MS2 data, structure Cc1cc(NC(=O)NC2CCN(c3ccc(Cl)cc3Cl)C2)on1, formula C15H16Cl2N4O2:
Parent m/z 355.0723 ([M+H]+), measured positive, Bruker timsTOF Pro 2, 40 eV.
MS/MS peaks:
strong (>30%): 171.972 214.019
medium (5-30%): 82.029 125.035 173.988 212.003 257.025
weak (<5%): 99.056 151.019 228.994 231.046
Collision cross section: 183.6
